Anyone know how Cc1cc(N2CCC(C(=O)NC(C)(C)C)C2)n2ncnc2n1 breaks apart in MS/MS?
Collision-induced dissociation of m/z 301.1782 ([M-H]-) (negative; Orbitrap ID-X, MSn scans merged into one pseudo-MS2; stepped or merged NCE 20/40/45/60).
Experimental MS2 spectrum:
<peaks>
[41.014, 9]
[41.998, 7] = CNO-
[56.050, 5] = C3H6N-
[64.019, 4] = C4H2N-
[65.027, 3] = C4H3N-
[66.010, 10]
[66.035, 4] = C4H4N-
[67.019, 16] = C4H3O-
[83.036, 66]
[84.045, 6] = C4H6NO-
[106.041, 11]
[107.036, 7]
[122.098, 3] = C8H12N-
[140.108, 84] = C8H14NO-
[148.063, 100] = C6H6N5-
[202.109, 4] = C10H12N5-
[301.178, 87] = C15H21N6O-
</peaks>
